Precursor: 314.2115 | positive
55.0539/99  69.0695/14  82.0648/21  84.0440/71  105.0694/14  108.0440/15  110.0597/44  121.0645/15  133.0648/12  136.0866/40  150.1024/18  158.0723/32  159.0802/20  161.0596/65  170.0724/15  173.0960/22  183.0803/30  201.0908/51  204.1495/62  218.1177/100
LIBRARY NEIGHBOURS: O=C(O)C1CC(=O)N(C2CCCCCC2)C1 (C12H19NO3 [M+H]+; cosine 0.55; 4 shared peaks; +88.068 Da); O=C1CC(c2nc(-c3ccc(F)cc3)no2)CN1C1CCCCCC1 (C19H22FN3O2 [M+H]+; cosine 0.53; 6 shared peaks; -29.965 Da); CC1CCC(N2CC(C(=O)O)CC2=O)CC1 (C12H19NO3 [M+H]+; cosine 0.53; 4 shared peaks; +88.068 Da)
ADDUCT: [M+H]+
NEUTRAL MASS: 313.2042
FORMULA: C20H27NO2
SMILES: COc1ccc(C2CC(=O)C=C(NC3CCCCCC3)C2)cc1
NAME: 3-(cycloheptylamino)-5-(4-methoxyphenyl)cyclohex-2-en-1-one
INSTRUMENT: Orbitrap ID-X
COLLISION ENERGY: NCE 60
